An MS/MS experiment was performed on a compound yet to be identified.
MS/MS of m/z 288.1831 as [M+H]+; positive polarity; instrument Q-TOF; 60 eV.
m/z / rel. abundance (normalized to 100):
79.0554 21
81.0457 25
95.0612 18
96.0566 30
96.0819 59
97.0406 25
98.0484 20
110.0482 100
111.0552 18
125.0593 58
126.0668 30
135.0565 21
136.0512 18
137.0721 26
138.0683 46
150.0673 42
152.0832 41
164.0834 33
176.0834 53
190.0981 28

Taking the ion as [M+H]+, the neutral mass is 288.1831 - 1.0073 = 287.1758 Da.
Entry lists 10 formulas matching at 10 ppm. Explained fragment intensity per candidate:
C12H22FN5O2 +0.2 ppm, 73%
C13H26N3O2P -1.5 ppm, 73%
C15H21N5O +4.2 ppm, 93%
C12H25N5OS -7.5 ppm, 66%
Assigned: C15H21N5O; ppm error +4.2; rings + double bonds 8.
How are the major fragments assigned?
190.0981 C10H12N3O+, loss of C5H10N2
176.0834 C9H10N3O+, loss of C6H12N2
164.0834 C8H10N3O+, loss of C7H12N2
152.0832 C7H10N3O+, loss of C8H12N2
150.0673 C7H8N3O+, loss of C8H14N2
138.0683 C6H8N3O+, loss of C9H14N2
125.0593 C5H7N3O+, loss of C10H15N2
96.0819 C6H10N+, loss of C9H12N4O
96.0566 C4H6N3+, loss of C11H16N2O
Cleaved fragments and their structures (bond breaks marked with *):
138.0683 *N(*)c1ncnc(C)c1OC
96.0819 *CC1CCN(*)CC1
Compound: COc1c(C)ncnc1N1CCC(Cn2cccn2)CC1; Formula: C15H21N5O
